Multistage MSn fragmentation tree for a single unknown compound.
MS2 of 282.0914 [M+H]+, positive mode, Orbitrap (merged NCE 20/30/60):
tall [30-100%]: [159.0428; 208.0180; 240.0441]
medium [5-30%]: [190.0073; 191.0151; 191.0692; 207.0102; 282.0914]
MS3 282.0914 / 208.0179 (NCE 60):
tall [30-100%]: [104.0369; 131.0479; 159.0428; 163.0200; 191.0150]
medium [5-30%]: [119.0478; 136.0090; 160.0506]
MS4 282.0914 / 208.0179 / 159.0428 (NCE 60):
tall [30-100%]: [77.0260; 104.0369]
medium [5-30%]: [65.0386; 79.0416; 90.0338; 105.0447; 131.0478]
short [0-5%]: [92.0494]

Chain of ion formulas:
C12H16N3O3S+, minus C4H10O gives C8H6N3O2S+, minus HOS gives C8H5N3O+
Q: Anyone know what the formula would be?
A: C12H15N3O3S
Q: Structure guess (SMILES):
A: c1cc([S+]([O-])CCC)cc2[nH]c(NC(=O)OC)nc12
Q: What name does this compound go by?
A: Ricobendazole
